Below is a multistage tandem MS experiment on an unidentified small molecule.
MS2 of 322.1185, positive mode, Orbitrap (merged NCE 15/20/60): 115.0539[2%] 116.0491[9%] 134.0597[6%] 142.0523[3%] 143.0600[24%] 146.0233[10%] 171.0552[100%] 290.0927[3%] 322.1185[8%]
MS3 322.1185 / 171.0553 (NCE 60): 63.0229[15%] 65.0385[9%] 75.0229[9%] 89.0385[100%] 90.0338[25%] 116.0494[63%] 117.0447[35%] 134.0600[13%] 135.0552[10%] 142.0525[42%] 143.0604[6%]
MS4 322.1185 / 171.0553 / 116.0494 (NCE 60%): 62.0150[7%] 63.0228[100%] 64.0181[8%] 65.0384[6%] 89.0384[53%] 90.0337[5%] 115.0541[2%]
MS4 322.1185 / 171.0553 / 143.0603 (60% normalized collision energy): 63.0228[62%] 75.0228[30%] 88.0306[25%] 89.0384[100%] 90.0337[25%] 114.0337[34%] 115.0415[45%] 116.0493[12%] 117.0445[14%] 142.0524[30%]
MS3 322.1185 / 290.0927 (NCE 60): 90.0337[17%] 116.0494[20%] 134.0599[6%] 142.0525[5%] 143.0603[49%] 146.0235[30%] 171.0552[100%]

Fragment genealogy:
C18H16N3O3+, minus C8H9NO2 gives C10H7N2O+, minus C2HNO gives C8H6N+
C18H16N3O3+, minus C8H9NO2 gives C10H7N2O+, minus CO gives C9H7N2+
C18H16N3O3+, minus CH4O gives C17H12N3O2+
ADDUCT	[M+H]+
FORMULA	C18H15N3O3
SMILES	COC(=O)c1ccccc1NC(=O)c1ccc(-n2cccn2)cc1
